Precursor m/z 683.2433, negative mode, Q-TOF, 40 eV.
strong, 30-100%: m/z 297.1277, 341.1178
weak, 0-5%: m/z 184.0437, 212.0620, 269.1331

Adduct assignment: [2M-H]-. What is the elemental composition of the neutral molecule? C15H22N2O5S. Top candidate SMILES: CN(C)S(=O)(=O)c1ccc(C(=O)NC(C(=O)O)C(C)(C)C)cc1.
